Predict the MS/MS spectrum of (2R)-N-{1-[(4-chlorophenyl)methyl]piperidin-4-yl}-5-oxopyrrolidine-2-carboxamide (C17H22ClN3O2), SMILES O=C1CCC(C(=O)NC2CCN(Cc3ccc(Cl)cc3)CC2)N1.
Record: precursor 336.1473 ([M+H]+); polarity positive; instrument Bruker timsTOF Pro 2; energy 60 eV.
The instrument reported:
mz: [89.039,90.047,99.000,125.016]
height: [10,3,7,100]
ann: ["C7H5+","C7H6+",null,"C7H6Cl+"]
CCS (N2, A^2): 182.8
